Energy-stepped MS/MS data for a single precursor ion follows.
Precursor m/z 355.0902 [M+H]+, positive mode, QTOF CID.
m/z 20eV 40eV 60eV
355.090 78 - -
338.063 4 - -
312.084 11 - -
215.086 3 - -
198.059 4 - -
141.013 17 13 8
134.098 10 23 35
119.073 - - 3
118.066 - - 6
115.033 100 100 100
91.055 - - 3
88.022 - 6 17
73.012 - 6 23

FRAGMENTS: 141.013 C5H5N2OS+, 115.033 C4H7N2S+
FORMULA: C14H18N4O3S2
SMILES: N(Cc1ccc(S(=O)(=O)N(C)C)cc1)C(=O)Nc1ncc(C)s1
